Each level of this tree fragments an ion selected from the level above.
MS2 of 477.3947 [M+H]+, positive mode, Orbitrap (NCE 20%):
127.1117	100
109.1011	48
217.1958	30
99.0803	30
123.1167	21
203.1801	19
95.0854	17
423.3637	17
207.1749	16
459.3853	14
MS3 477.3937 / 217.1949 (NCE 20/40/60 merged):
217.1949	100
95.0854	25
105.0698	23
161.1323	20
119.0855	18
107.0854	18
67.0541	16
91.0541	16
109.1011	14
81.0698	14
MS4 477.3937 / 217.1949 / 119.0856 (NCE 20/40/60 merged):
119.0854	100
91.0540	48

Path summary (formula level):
C30H53O4+, minus C14H28O4 gives C16H25+, minus C7H14 gives C9H11+
{"formula": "C30H52O4", "class": "Lipids and lipid-like molecules > Prenol lipids > Terpene glycosides", "smiles": "C1(C)(C)C(O)CCC2(C)C1C(O)CC1(C)C2CC(O)C2C(C3(C)CCCC(C)(C)O3)CCC21C", "name": "Panaxatriol", "main_family": "Araliaceae"}
